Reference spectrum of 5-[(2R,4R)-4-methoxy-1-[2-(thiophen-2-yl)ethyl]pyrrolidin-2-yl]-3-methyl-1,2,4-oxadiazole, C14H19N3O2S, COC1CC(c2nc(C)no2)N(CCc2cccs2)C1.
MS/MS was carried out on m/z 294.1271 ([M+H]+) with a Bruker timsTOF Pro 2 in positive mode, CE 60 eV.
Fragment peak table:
Ion m/z, RA, Annotation
67.0549, 9, C5H7+
77.0390, 28, 
78.0470, 8, 
80.0498, 7, C5H6N+
85.0112, 4, C4H5S+
111.0265, 100, C6H7S+
